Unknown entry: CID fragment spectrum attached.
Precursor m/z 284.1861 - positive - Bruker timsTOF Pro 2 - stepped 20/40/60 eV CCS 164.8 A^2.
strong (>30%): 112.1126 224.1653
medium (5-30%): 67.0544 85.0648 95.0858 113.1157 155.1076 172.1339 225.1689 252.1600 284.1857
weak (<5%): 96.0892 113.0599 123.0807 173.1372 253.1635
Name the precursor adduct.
[M+H]+
Which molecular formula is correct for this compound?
C15H25NO4
Present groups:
ester, amide, methoxy
Write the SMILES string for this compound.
COC(=O)C1(NC(=O)C2CCOCC2)CCCCCC1
